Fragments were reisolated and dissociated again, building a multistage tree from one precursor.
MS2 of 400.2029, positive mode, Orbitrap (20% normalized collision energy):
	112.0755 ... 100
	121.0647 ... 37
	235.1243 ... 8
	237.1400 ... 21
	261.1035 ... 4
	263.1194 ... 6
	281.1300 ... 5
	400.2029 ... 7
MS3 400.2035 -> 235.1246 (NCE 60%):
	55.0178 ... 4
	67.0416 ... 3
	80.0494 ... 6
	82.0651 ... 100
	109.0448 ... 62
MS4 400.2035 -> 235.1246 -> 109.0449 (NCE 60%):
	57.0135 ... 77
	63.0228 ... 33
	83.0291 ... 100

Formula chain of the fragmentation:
C22H27FN3O3+ -(C9H11NO2)-> C13H16FN2O+ -(C6H10N2O)-> C7H6F+
- Determine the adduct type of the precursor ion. [M+H]+
- Suggest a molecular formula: C22H26FN3O3
- Candidate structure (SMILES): COc1cccc(CNC(=O)N2CCC(C(=O)NCc3ccc(F)cc3)CC2)c1
